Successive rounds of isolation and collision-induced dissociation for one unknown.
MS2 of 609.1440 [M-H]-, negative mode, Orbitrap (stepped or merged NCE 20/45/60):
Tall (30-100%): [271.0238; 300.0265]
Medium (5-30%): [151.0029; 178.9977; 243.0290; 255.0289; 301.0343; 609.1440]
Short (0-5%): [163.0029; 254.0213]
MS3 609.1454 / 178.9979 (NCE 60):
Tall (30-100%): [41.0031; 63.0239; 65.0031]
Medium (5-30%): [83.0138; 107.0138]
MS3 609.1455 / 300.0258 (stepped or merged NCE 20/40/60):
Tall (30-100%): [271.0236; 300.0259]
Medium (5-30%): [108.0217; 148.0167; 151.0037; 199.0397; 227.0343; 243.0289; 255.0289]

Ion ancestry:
C27H29O16-, minus C12H21O9 gives C15H8O7-
1. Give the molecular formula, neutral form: C27H30O16
2. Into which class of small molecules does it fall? Phenylpropanoids and polyketides > Flavonoids > Flavonoid glycosides
3. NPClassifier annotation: Shikimates and Phenylpropanoids; Flavonoids
4. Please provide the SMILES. CC1OC(OCC2OC(Oc3c(-c4ccc(O)c(O)c4)oc4cc(O)cc(O)c4c3=O)C(O)C(O)C2O)C(O)C(O)C1O
5. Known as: RUTIN
6. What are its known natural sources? Hypericum perforatum, Styphnolobium japonicum and others
